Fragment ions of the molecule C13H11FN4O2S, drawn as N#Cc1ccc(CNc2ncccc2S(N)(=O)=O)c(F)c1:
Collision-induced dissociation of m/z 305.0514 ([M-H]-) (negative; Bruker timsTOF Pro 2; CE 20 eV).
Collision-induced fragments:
[{305.0518, 22} "C13H10FN4O2S-" / {285.0451, 100} "C13H9N4O2S-" / {221.0826, 9} / {206.0720, 2} "C13H8N3-" / {204.0556, 2} "C13H6N3-" / {194.0734, 6} / {157.0077, 2} "C5H5N2O2S-" / {79.9820, 12} "H2NO2S-"]
